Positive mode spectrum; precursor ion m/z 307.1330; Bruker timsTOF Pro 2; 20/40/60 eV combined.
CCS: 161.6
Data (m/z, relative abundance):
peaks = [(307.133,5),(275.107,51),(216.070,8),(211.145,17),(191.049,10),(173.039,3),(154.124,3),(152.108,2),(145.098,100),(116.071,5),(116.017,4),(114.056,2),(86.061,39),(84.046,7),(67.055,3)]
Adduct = [M+H]+
Formula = C12H22N2O5S
Smiles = O(C)CC1(S(=O)(=O)N2CCOC(C(=O)NC)C2)CC1C
